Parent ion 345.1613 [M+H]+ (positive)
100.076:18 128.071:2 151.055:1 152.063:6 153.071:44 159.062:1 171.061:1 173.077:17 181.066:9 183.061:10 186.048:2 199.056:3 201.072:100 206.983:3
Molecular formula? C19H21FN2O3
Which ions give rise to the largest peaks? 201.072 C13H10FO+; 183.061 C13H8F+; 173.077 C12H10F+; 100.076 C5H10NO+
Unsaturation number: 10
Chemical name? 2-acetamido-N-{[2-(2-fluorophenoxy)phenyl]methyl}-2-methylpropanamide
Candidate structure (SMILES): CC(=O)NC(C)(C)C(=O)NCc1ccccc1Oc1ccccc1F
Instrument: Bruker timsTOF Pro 2
Which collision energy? 40 eV
CCS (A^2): 178.1
